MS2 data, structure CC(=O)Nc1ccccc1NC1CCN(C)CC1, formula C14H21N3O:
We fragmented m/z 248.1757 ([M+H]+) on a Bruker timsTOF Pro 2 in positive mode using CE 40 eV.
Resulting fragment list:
**Big peaks (> 30 %)** 98.097 [C6H12N+]
**Mid-size peaks (5–30 %)** 70.066 [C4H8N+] / 96.081 [C6H10N+]
**Small peaks (≤ 5 %)** 83.074 [C5H9N+]
